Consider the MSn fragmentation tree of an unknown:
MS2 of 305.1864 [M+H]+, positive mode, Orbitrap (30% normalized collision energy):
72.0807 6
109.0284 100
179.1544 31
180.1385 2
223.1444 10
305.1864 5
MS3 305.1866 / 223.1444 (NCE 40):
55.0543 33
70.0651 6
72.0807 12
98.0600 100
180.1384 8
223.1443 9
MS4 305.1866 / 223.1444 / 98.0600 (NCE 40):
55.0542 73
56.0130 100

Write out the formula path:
C17H25N2O3+, minus C5H6O gives C12H19N2O2+, minus C7H11NO gives C5H8NO+
formula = C17H24N2O3
smiles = Cc1occc1C(=O)N1CCC(CC(=O)N2CCCC2)CC1
